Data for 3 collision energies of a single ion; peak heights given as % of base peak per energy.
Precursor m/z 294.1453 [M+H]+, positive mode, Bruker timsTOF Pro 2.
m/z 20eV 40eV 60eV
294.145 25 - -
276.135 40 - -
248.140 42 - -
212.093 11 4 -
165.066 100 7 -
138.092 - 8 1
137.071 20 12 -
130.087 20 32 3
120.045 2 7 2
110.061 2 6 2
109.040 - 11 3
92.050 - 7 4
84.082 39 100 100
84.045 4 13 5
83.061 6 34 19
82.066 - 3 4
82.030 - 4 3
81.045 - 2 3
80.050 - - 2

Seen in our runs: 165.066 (C8H9N2O2+) tops the low-energy scan, 84.082 (C5H10N+) tops the high-energy scan.
- Neutral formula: C14H19N3O4
- Suggested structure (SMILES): O=C(O)C1CCCCN1C(=O)CCc1nc(C2CC2)no1
